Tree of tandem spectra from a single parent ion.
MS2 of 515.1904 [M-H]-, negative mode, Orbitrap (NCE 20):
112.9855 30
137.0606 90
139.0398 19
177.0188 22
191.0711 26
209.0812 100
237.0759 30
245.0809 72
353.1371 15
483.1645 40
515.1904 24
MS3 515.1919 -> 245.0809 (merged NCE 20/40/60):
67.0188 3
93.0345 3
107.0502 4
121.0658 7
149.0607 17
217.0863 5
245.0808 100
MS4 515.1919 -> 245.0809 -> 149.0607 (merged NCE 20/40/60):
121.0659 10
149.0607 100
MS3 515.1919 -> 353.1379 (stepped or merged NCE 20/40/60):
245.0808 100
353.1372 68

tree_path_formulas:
C27H31O10- -(C13H18O6)-> C14H13O4- -(C5H4O2)-> C9H9O2-
C27H31O10- -(C6H10O5)-> C21H21O5-
Q: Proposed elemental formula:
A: C27H32O10
Q: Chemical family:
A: Eicosanoids
Q: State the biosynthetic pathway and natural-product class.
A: Terpenoids > Triterpenoids
Q: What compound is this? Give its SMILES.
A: COC(=O)C(O)C1C2(C)CC3(O)C(C(=O)C2O)C24OC25CC(=O)OC(c2ccoc2)C5(C)CCC4C13C
Q: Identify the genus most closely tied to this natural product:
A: Khaya
